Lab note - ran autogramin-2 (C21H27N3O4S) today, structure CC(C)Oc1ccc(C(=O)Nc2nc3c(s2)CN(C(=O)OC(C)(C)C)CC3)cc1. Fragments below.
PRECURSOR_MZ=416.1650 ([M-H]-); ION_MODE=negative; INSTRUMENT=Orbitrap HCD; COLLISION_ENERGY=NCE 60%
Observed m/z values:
**ABUNDANT (> 30 %)** 124.0096 [C5H4N2S-] / 150.9966 [C6H3N2OS-] / 153.0361 [C6H7N3S-] / 244.0300 [C12H8N2O2S-]
**LESS ABUNDANT (5–30 %)** 93.0341 [C6H5O-]
